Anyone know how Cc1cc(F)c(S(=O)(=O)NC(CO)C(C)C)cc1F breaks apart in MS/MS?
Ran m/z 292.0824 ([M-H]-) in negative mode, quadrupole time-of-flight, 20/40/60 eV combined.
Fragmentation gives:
77.9660 113 NO2S-
107.0306 352 C7H4F-
124.0333 66
125.0407 106
127.0365 315 C7H5F2-
140.0281 456
143.0314 127
173.0078 195 C7H6FO2S-
187.9954 62
206.0093 176 C7H6F2NO2S-
272.0767 999 C12H15FNO3S-
292.0828 457 C12H16F2NO3S-
